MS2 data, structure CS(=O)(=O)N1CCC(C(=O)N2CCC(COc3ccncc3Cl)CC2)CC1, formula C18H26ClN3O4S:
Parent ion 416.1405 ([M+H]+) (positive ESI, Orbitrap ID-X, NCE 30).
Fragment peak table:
# >30%
98.096 [C6H12N+]
# 5-30%
162.058 [C6H12NO2S+] 190.053 [C7H12NO3S+] 287.143 [C13H23N2O3S+]
# <5%
130.005 [C5H5ClNO+]
